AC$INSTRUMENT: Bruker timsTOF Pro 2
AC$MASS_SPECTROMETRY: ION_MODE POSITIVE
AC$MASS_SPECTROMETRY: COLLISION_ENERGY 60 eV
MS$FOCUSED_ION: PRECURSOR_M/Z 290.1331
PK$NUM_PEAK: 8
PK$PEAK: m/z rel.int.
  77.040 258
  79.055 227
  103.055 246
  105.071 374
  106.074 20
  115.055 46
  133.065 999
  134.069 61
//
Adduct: [M+H]+
Neutral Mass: 289.1249
Formula: C15H19N3OS
Diagnostic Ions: 77.040 = phenyl
Rdbe: 8
Smiles: CC(C)(C)c1nnc(NCc2ccc3c(c2)CCO3)s1
